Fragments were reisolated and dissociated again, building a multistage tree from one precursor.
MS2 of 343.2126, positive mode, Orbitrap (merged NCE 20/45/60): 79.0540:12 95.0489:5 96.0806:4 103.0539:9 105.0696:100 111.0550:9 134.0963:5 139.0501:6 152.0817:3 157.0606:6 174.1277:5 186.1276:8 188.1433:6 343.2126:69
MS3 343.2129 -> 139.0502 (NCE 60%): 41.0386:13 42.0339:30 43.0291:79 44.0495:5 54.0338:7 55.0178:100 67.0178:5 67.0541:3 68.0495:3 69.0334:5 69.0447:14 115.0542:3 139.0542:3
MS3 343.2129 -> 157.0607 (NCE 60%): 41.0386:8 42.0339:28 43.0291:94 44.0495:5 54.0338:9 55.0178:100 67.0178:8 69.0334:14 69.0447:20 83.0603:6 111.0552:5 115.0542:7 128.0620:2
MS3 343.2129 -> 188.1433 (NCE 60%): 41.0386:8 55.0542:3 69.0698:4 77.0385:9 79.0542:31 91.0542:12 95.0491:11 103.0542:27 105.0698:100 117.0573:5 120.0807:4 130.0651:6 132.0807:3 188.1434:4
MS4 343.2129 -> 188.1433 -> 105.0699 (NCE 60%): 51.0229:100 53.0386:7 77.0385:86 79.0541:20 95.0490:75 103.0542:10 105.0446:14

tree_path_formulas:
C19H27N4O2+ -(C13H20N2)-> C6H7N2O2+
C19H27N4O2+ -(C6H9N3O2)-> C13H18N+ -(C5H9N)-> C8H9+
Adduct	[M+H]+
Formula	C19H26N4O2
Smiles	CN1N=C(C(=O)NCC2CCN(CCc3ccccc3)C2)CCC1=O
